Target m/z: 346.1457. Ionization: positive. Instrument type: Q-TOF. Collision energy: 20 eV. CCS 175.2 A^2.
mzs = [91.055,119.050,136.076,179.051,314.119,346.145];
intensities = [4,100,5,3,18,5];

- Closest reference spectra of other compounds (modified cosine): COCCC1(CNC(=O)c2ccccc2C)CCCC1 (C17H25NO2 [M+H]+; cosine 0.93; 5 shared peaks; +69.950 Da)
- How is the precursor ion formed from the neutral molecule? [M+H]+
- From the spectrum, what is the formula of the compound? C19H20FNO4
- Losses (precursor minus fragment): CH4O (methanol) to 314.119
- Connectivity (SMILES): COC(=O)C(CNC(=O)c1ccccc1C)Cc1ccc(O)c(F)c1
